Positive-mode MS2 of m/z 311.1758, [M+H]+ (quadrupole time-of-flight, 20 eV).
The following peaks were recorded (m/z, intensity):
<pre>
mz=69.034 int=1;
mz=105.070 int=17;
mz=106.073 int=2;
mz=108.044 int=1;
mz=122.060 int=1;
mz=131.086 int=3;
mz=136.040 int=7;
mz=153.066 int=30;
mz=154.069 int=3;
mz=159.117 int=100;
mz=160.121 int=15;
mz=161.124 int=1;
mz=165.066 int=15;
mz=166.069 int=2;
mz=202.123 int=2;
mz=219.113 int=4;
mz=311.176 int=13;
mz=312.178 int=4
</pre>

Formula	C19H22N2O2
Groups	amide; benzene ring; piperidine
Smiles	C1CCCN(C(=O)c2cc(C3CC3)on2)C1c1ccc(C)cc1
